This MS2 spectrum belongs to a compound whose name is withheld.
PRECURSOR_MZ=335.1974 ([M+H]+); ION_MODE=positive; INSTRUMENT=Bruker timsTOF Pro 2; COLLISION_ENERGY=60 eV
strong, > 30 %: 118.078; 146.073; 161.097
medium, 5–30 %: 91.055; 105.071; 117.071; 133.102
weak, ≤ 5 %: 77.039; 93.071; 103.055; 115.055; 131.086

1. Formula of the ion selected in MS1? C18H27N2O4+
2. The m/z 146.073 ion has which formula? C10H10O+
3. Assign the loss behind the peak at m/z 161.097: C7H14N2O3
4. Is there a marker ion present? 77.039 = phenyl
5. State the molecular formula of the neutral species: C18H26N2O4
6. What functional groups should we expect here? amide; benzene ring
7. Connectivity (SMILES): CC(C)(C)c1ccc(C(=O)NCC(=O)NCC2OCCCO2)cc1
